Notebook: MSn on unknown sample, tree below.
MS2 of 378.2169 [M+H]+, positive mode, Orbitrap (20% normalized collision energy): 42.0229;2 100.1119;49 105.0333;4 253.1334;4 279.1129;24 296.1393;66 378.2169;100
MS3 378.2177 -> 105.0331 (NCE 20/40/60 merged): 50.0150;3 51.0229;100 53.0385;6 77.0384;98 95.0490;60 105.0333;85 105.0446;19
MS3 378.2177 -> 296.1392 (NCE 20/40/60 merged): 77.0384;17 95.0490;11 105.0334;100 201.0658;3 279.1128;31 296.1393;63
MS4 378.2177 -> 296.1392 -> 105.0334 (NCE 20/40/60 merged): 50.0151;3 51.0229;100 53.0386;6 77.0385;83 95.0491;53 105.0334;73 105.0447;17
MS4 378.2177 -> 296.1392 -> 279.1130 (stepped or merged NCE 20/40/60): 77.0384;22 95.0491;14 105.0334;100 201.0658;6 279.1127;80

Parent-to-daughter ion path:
C23H28N3O2+ -(C16H23N3O)-> C7H5O+
C23H28N3O2+ -(C6H10)-> C17H18N3O2+ -(C10H13N3O)-> C7H5O+
C23H28N3O2+ -(C6H10)-> C17H18N3O2+ -(H3N)-> C17H15N2O2+
Candidate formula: C23H27N3O2. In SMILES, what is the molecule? O=C(Nc1ccc2c(c1)CN(C(=O)c1ccccc1)CC2)NC1CCCCC1.
